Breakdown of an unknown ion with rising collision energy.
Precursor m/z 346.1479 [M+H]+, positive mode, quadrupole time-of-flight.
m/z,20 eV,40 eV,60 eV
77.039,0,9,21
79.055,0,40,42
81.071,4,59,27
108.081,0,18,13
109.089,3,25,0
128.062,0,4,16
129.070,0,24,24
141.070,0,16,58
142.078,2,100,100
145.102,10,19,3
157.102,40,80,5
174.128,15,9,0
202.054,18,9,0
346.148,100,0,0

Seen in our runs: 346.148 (C19H24NO3S+) tops the low-energy scan, 142.078 (C11H10+) tops the high-energy scan.
{"fragments": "202.054 C8H12NO3S+, 174.128 C12H16N+, 157.102 C12H13+, 145.102 C11H13+, 142.078 C11H10+, 141.070 C11H9+, 129.070 C10H9+, 128.062 C10H8+", "formula": "C19H23NO3S", "smiles": "Cc1cccc(C2=CCN(C(=O)C3CC4(C3)CS(=O)(=O)C4)CC2)c1"}
